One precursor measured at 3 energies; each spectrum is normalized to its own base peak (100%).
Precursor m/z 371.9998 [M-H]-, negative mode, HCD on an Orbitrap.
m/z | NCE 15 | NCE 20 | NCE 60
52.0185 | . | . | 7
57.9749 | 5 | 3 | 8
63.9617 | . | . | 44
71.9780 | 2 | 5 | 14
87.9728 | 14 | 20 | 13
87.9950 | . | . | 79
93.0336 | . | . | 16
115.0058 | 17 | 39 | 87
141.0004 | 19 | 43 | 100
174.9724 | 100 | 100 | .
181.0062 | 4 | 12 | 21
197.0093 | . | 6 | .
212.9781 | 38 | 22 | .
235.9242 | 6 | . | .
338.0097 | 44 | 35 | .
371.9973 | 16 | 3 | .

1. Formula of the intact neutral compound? C12H12ClN5O3S2
2. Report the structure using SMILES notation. Cn1ncc(Cl)c1C(=O)NC(=S)NNS(=O)(=O)c1ccccc1
3. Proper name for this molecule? 4-chloro-1-methyl-N-{[2-(phenylsulfonyl)hydrazino]carbothioyl}-1H-pyrazole-5-carboxamide
